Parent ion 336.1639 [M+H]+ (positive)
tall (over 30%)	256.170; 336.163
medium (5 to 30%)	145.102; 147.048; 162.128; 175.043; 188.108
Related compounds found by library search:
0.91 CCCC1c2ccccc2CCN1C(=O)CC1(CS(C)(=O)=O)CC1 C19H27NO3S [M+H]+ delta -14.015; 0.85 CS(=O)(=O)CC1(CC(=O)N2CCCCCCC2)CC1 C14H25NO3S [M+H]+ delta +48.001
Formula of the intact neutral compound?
C18H25NO3S
Translate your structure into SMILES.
CC1CC(c2ccccc2)CN1C(=O)CC1(CS(C)(=O)=O)CC1
Instrument:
Bruker timsTOF Pro 2
CE:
20 eV
